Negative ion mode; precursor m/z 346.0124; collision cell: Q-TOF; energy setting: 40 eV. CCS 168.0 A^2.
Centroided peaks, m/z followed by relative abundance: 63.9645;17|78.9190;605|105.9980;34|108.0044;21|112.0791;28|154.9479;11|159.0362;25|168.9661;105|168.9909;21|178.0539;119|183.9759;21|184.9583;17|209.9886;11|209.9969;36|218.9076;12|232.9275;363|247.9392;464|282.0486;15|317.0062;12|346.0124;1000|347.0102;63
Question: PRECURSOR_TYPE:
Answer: [M-H]-
Question: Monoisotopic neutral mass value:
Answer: 347.0191
Question: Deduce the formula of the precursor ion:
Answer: C13H17BrNO3S-
Question: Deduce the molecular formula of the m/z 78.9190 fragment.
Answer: Br-
Question: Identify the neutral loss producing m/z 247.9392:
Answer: C6H10O
Question: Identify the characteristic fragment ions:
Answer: 78.9190 = bromide
Question: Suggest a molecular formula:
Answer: C13H18BrNO3S
Question: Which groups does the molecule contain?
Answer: sulfonamide, benzene ring, aryl bromide
Question: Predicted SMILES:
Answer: Cc1cc(Br)ccc1S(=O)(=O)NC(C)C1CCOC1
Question: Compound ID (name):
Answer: 4-bromo-2-methyl-N-[1-(oxolan-3-yl)ethyl]benzene-1-sulfonamide
